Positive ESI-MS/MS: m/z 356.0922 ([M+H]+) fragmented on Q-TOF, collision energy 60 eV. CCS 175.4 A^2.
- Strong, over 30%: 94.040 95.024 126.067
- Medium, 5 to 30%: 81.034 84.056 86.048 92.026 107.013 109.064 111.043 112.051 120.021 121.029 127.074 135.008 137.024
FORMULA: C14H17N3O6S
SMILES: CCOc1ccc(S(=O)(=O)Nc2cn(C)nc2OC)cc1C(=O)O
